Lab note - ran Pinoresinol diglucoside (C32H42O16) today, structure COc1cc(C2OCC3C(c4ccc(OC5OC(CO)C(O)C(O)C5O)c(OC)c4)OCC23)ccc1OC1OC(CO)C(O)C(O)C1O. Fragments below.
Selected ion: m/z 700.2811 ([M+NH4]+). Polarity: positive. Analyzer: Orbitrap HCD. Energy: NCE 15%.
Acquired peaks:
85.028 4 C4H5O2+
127.039 3 C6H7O3+
137.060 7 C8H9O2+
145.050 12 C6H9O4+
163.060 8 C6H11O5+
175.076 10 C11H11O2+
187.076 3 C12H11O2+
205.086 16 C12H13O3+
235.097 100 C13H15O4+
323.128 4 C20H19O4+
325.113 3
341.138 30 C20H21O5+
